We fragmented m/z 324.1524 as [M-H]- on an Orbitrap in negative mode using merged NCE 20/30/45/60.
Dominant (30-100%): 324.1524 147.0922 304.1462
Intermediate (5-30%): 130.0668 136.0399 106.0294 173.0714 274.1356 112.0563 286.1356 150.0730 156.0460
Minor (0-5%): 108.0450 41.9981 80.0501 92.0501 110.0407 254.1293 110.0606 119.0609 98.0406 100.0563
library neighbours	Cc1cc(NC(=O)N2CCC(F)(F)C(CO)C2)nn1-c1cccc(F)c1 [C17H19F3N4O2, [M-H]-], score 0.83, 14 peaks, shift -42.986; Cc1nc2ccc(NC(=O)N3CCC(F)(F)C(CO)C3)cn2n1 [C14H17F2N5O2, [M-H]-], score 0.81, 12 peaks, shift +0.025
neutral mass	325.1602
formula	C16H21F2N3O2
precursor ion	C16H20F2N3O2-
diagnostic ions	41.9981 = cyanate
smiles	n1cc(NC(=O)N2CCC(F)(F)C(CO)C2)cc2c1CCCC2
